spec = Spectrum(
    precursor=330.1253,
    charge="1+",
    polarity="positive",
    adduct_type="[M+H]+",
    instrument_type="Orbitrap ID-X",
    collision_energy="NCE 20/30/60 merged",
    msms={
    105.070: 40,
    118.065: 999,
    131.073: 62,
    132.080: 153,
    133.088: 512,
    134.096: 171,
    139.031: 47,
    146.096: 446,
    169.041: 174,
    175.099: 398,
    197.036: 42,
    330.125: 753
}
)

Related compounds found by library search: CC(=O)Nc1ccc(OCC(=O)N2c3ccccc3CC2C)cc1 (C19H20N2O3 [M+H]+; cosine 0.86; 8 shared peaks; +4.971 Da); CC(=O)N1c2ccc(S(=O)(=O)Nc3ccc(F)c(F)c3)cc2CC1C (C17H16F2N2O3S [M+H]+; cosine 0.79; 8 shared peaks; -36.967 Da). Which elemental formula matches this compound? C19H20ClNO2. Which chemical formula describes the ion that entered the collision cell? C19H21ClNO2+. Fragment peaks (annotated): 146.096 C10H12N+, 133.088 C9H11N+, 118.065 C8H8N+. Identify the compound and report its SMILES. Cc1cc(OCC(=O)N2c3ccccc3CC2C)cc(C)c1Cl.
